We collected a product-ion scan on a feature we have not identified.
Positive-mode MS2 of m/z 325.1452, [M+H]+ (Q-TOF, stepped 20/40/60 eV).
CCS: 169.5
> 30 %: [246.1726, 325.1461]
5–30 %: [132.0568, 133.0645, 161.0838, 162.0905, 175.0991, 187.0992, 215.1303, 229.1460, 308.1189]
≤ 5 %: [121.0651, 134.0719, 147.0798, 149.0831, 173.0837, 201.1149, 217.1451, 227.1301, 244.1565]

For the [M+H]+ case the neutral comes to 325.1452 - 1.0073 = 324.1379 Da.
10 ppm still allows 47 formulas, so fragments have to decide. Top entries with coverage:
C8H15F3N10O -1.0 ppm, 62%
C18H17FN4O -2.2 ppm, 62%
C13H20N6O2S +3.3 ppm, 93%
C15H18F2N4O2 -5.7 ppm, 62%
C8H18F2N10S -7.9 ppm, 75%
Record: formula C13H20N6O2S; mass accuracy +3.3 ppm; RDBE 7; chosen by fragment support.
So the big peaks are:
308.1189 C13H18N5O2S+, loss of ammonia (H3N)
246.1726 C13H20N5+, loss of HNO2S
215.1303 C12H15N4+, loss of CH6N2O2S
175.0991 C9H11N4+, loss of C4H10N2O2S
161.0838 C8H9N4+, loss of C5H12N2O2S
Putative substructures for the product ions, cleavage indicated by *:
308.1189 *S(=O)(=O)NCC1CCCN(c2nc(C)nc3[nH]ccc23)C1
246.1726 *NCC1CCCN(c2nc(C)nc3[nH]ccc23)C1
215.1303 *C1CCCN(c2nc(C)nc3[nH]ccc23)C1
Result: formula C13H20N6O2S, SMILES Cc1nc(N2CCCC(CNS(N)(=O)=O)C2)c2cc[nH]c2n1
